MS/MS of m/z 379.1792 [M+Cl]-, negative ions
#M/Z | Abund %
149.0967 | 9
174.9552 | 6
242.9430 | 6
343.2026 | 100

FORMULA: C20H28N2O3
FRAGMENTS: 343.2026 C20H27N2O3-; 149.0967 C10H13O-
GROUPS: amide, ketone, benzene ring
SMILES: Cc1ccc(C(C)C)c(OCC(=O)NN=C2CC(=O)CC(C)(C)C2)c1
INSTRUMENT: Orbitrap ID-X
COLLISION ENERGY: NCE 15
